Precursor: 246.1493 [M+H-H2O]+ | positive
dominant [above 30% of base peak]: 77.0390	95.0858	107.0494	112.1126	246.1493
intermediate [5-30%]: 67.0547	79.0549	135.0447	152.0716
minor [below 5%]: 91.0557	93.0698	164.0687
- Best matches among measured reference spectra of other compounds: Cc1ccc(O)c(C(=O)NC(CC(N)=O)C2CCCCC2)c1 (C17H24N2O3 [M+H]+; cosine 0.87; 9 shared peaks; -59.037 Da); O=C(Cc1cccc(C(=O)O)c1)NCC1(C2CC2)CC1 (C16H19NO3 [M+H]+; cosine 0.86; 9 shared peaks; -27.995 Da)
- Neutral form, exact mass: 263.1521
- Formulas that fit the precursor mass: C8H21N7OS (-0.9 ppm), C15H21NO3 (+1.7 ppm), C13H23F2NS (+2.5 ppm), C12H22FNO4 (-2.7 ppm), C8H18FN7O2 (+7.6 ppm); 8 CHNOPSFCl formulas within 10 ppm
- Anyone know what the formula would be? C15H21NO3
- What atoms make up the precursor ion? C15H20NO2+
- Which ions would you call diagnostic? 91.0557 = benzyl/tropylium, 77.0390 = phenyl
- Elucidated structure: O=C(Cc1ccccc1O)NCC1(O)CCCCC1
- What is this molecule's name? N-[(1-hydroxycyclohexyl)methyl]-2-(2-hydroxyphenyl)acetamide
- Instrument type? Bruker timsTOF Pro 2
- CE: 20/40/60 eV combined
- Collision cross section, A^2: 162.4
